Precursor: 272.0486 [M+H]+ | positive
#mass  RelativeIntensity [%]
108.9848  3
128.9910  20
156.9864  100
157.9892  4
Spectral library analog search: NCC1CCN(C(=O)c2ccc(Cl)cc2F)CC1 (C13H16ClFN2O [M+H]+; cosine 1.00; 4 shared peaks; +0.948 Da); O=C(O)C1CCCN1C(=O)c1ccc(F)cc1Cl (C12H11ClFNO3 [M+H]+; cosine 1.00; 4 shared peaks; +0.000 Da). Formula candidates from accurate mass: C12H11ClFNO3 (+0.6 ppm), C11H3F2N7 (-1.8 ppm), C8H12F2NO5P (-2.9 ppm), C6H12ClFN5O2P (+4.5 ppm), C14H10NO3P (+5.5 ppm); 32 CHNOPSFCl formulas within 10 ppm. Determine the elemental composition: C12H11ClFNO3. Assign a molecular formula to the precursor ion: C12H12ClFNO3+. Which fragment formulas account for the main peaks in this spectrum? 156.9864 C7H3ClFO+; 128.9910 C6H3ClF+. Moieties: carboxylic acid, amide, benzene ring, pyrrolidine, aryl fluoride, aryl chloride. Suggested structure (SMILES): O=C(O)C1CCN(C(=O)c2ccc(Cl)cc2F)C1. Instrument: Bruker timsTOF Pro 2. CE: 40 eV. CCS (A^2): 155.8.
